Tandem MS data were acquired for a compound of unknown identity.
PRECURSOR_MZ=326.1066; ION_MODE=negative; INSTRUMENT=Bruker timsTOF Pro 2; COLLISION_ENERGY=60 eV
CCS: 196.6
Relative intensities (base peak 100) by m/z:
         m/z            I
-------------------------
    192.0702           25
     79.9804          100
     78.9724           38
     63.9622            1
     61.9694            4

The [M-H]- assignment implies a neutral mass of 326.1066 + 1.0073 = 327.1139 Da.
Formula: C15H21NO5S, -0.5 ppm, RDBE 6 (one of 49 candidates at 10 ppm).
Formulas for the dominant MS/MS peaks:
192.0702 C7H14NO3S-, loss of C8H6O2
79.9804 H2NO2S-, loss of C15H18O3
78.9724 HNO2S-, loss of C15H19O3
61.9694 NOS-, loss of C15H20O4
Our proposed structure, O=C(O)c1ccc(CNS(=O)(=O)CCC2CCOCC2)cc1, matches the formula C15H21NO5S.
